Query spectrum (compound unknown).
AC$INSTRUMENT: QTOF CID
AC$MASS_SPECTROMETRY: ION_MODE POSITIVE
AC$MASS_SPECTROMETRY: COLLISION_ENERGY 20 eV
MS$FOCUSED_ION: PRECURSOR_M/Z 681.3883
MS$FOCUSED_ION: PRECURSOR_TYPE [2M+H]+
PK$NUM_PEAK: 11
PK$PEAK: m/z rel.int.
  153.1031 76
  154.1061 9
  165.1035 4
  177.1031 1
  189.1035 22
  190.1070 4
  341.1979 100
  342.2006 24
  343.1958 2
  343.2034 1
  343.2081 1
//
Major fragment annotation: 341.1979 C19H25N4O2+, 189.1035 C11H13N2O+, 153.1031 C8H13N2O+. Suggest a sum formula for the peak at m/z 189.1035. C11H13N2O+. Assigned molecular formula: C19H24N4O2. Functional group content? lactam; secondary amine; benzene ring; pyrazole. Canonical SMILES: Cn1cc(C2OCCC2CNC2CCN(c3ccccc3)C2=O)cn1. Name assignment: 3-({[2-(1-methyl-1H-pyrazol-4-yl)oxolan-3-yl]methyl}amino)-1-phenylpyrrolidin-2-one.
